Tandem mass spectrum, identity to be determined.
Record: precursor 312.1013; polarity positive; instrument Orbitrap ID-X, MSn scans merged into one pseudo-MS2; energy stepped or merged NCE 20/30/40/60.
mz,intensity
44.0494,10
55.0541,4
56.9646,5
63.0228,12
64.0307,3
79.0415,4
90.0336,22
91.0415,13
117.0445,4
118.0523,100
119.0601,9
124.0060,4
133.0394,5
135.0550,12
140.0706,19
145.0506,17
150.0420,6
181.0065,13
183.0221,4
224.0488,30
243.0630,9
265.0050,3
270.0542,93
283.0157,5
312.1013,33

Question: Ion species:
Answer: [M+H]+
Question: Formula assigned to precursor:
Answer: C13H18N3O4S+
Question: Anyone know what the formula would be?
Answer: C13H17N3O4S
Question: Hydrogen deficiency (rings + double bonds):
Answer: 7
Question: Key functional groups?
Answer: carboxylic acid; sulfonamide; benzene ring; pyrazole
Question: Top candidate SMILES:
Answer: CC(NS(=O)(=O)c1ccc2c(cnn2C(C)C)c1)C(=O)O
